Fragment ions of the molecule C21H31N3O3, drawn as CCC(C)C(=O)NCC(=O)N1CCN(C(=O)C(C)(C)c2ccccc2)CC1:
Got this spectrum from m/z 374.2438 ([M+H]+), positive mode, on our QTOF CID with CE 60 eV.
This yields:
MZ = 119.0863 | I = 69 | label = C9H11+
MZ = 91.0547 | I = 100
MZ = 87.0920 | I = 18 | label = C4H11N2+
MZ = 86.0965 | I = 3 | label = C5H12N+
MZ = 85.0649 | I = 2 | label = C5H9O+
MZ = 79.0545 | I = 5 | label = C6H7+
CCS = 193.1
